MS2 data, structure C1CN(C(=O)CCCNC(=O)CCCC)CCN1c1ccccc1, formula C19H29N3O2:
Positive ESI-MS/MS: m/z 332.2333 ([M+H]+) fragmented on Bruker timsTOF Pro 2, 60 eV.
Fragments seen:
77.040;8 = C6H5+
86.061;100 = C4H8NO+
91.055;5 = C7H7+
103.055;5 = C8H7+
104.051;14 = C7H6N+
106.066;8 = C7H8N+
112.077;7 = C6H10NO+
117.058;4 = C8H7N+
118.066;18 = C8H8N+
119.074;9 = C8H9N+
120.082;59 = C8H10N+
131.074;5 = C9H9N+
132.082;7 = C9H10N+
146.097;13 = C10H12N+
147.093;13 = C9H11N2+
161.108;13 = C10H13N2+
163.123;11 = C10H15N2+
189.103;5 = C11H13N2O+
231.150;12 = C14H19N2O+
Collision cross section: 179.8
